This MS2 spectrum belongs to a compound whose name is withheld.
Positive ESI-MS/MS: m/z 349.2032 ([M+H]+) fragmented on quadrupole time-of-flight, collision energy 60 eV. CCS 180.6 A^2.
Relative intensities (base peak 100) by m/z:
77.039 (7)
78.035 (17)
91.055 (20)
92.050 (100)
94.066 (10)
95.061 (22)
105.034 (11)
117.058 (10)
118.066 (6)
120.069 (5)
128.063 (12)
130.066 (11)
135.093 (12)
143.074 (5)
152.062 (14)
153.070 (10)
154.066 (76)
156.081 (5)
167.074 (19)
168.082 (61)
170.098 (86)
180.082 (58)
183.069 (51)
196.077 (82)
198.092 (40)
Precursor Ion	C21H25N4O+
Formula	C21H24N4O
Rdbe	12
Smiles	Cn1cc(C2CCCN2Cc2cccc(OCc3ccccn3)c2)cn1
